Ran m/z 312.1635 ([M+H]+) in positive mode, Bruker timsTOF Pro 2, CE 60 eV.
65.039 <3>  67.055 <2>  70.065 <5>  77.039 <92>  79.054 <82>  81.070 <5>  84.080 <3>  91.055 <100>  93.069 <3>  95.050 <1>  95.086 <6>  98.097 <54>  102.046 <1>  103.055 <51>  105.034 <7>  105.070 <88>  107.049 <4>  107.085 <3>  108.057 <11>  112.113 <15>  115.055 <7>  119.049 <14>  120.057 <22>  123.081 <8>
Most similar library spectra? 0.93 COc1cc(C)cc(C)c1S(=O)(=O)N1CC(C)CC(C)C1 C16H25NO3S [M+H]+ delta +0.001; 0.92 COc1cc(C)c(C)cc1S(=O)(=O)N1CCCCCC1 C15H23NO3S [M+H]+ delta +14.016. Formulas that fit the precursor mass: C16H25NO3S (+2.3 ppm), C17H18FN5 (+5.1 ppm), C8H22ClN9O2 (-7.3 ppm); 23 CHNOPSFCl formulas within 10 ppm. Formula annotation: C16H25NO3S. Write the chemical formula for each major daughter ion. 105.070 C8H9+; 98.097 C6H12N+; 91.055 C7H7+; 79.054 C6H7+; 77.039 C6H5+. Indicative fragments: 77.039 = phenyl. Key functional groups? methoxy, sulfonamide, benzene ring, piperidine. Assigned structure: COc1cc(C)c(C)cc1S(=O)(=O)N1C(C)CCCC1C.
